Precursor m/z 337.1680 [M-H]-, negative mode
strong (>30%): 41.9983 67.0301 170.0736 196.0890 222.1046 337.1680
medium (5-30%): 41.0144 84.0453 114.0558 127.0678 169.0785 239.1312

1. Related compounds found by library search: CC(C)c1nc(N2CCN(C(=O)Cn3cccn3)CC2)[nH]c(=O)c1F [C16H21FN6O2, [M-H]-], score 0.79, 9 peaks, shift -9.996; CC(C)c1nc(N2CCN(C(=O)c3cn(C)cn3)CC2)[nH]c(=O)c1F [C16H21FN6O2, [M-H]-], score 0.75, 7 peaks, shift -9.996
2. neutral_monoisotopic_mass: 338.1754
3. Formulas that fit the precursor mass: C16H23FN4O3 (-0.4 ppm), C12H22N10S (+0.9 ppm), C17H27N2O3P (-1.9 ppm), C15H27FO7 (+3.5 ppm); 20 CHNOPSFCl formulas within 5 ppm
4. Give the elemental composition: C16H23FN4O3
5. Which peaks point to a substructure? 41.9983 = cyanate
6. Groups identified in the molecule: amide; piperazine; pyrimidine; aryl fluoride
7. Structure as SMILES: CC(C)c1nc(N2CCN(C(=O)C3CCOC3)CC2)[nH]c(=O)c1F
8. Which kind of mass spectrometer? Orbitrap ID-X, MSn scans merged into one pseudo-MS2
9. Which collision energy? merged NCE 20/40/45/60
